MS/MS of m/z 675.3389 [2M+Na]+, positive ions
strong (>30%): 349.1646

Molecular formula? C18H22N4O2. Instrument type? Bruker timsTOF Pro 2. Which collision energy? 40 eV. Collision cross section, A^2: 272.2.
